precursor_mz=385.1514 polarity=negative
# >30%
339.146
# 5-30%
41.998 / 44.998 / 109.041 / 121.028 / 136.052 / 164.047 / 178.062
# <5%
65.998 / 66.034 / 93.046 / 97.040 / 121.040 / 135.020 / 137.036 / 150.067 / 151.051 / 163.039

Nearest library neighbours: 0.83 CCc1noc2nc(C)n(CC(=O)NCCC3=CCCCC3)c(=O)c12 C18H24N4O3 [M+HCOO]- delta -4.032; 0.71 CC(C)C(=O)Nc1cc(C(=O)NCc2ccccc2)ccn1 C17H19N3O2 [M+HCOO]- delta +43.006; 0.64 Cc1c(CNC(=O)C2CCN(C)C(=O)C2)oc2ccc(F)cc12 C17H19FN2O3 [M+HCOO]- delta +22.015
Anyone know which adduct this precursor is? [M+HCOO]-
Uncharged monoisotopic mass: 340.1535
Based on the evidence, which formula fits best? C18H20N4O3
Fragment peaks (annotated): 339.146 C18H19N4O3-; 178.062 C8H8N3O2-; 164.047 C7H6N3O2-; 136.052 C6H6N3O-; 121.028 C5H3N3O-; 41.998 CNO-
Which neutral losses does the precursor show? CH2O2 (formic acid from the adduct) to 339.146
Functional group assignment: amide; benzene ring; pyrimidine
Output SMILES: Cc1ccc(CCNC(=O)Cn2c(C)nc3onc(C)c3c2=O)cc1
State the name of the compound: 2-{3,6-DIMETHYL-4-OXO-4H,5H-[1,2]OXAZOLO[5,4-D]PYRIMIDIN-5-YL}-N-[2-(4-METHYLPHENYL)ETHYL]ACETAMIDE
Which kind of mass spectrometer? Orbitrap ID-X
CE: merged NCE 15/20/60
